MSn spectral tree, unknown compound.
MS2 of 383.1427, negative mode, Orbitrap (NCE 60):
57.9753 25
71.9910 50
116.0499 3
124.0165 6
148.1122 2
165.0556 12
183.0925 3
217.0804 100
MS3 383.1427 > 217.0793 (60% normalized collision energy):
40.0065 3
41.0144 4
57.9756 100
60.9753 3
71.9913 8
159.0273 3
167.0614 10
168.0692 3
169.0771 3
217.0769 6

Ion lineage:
C21H23N2O3S- -(C9H10O3)-> C12H13N2S-
Q: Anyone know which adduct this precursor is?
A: [M-H]-
Q: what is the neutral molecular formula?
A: C21H24N2O3S
Q: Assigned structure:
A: CC(C)c1ccc(-c2csc(NC(=O)C3C4CCC(C4)C3C(=O)O)n2)cc1
Q: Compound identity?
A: 3-({[4-(4-isopropylphenyl)-1,3-thiazol-2-yl]amino}carbonyl)bicyclo[2.2.1]heptane-2-carboxylic acid
